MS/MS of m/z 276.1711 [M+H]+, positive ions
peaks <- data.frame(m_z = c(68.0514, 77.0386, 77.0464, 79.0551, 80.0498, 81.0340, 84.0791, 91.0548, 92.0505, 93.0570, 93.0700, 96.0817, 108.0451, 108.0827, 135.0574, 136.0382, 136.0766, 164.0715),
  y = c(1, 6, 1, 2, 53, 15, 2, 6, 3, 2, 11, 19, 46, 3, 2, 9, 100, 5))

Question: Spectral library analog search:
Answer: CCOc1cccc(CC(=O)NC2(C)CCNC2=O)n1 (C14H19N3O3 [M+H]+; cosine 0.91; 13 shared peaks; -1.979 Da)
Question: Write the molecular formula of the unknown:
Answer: C15H21N3O2
Question: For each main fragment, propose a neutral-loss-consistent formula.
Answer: 136.0766 C8H10NO+; 108.0451 C6H6NO+; 96.0817 C6H10N+; 81.0340 C5H5O+; 80.0498 C5H6N+
Question: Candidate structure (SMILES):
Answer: CCOc1cccc(CC(=O)NC2CC3(C2)CC3N)n1
Question: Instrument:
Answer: Bruker timsTOF Pro 2
Question: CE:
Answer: 40 eV
Question: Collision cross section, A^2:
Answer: 171.1
